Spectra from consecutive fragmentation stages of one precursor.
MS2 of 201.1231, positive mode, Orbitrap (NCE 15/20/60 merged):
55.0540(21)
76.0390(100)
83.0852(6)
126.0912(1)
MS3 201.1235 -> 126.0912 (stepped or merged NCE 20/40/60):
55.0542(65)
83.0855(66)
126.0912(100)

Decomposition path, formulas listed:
C9H17N2O3+ -(C2H5NO2)-> C7H12NO+
Adduct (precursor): [M+H]+. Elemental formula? C9H16N2O3. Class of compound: Organic acids and derivatives / Carboxylic acids and derivatives. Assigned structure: C1CCC(NC(=O)NCC(=O)O)CC1. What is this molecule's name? N-[(CYCLOHEXYLAMINO)CARBONYL]GLYCINE.
